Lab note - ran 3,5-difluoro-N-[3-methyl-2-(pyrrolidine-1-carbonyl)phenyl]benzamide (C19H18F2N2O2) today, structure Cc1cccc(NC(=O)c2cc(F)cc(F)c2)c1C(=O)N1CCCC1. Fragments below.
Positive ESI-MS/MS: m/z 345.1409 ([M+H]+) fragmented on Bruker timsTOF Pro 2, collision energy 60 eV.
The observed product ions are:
# up to 5%
77.039 104.049 160.040
# 5 to 30%
72.081
# over 30%
141.015 113.020
CCS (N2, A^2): 179.8
